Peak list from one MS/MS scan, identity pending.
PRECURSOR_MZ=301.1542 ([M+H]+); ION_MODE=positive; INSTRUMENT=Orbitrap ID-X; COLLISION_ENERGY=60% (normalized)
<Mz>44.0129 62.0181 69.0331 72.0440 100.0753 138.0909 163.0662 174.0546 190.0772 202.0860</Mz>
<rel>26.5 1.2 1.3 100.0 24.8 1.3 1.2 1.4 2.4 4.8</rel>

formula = C17H20N2O3
groups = carbamate, benzene ring, pyridine
smiles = CCN(CC)C(=O)Oc1cc(=O)n2c3c(cccc13)CCC2
